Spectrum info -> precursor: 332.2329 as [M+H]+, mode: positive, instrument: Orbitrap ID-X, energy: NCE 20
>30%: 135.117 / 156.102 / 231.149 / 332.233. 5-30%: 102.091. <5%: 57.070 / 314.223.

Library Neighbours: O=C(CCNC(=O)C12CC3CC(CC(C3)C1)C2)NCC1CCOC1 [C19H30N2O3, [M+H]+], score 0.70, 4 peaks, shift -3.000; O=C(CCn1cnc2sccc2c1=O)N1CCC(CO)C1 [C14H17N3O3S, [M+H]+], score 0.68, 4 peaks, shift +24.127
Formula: C19H29N3O2
Fragments: 231.149 C14H19N2O+; 135.117 C10H15+; 102.091 C5H12NO+; 57.070 C4H9+
Diagnostic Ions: 57.070 = butyl cation
Smiles: N(CCc1nc(C23CC4CC(CC(C4)C2)C3)no1)C(=O)C(C)(C)C
